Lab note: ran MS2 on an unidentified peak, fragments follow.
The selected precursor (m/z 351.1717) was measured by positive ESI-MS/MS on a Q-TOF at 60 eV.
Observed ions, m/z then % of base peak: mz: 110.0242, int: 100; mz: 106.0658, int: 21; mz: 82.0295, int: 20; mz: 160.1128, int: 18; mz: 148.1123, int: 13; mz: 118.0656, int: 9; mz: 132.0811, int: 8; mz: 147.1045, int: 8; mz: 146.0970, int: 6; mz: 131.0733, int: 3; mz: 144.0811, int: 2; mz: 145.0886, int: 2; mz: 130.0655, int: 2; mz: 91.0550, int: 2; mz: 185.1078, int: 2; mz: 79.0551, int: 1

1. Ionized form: [M+H-H2O]+
2. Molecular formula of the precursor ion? C21H23N2O3+
3. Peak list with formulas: 148.1123 C10H14N+, 147.1045 C10H13N+, 146.0970 C10H12N+, 132.0811 C9H10N+, 118.0656 C8H8N+, 110.0242 C5H4NO2+, 106.0658 C7H8N+, 82.0295 C4H4NO+
4. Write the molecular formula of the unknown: C21H24N2O4
5. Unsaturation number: 11
6. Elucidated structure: O=C(c1ccc(N2CCOCC2)cc1)N1CCOC(c2cccc(O)c2)C1
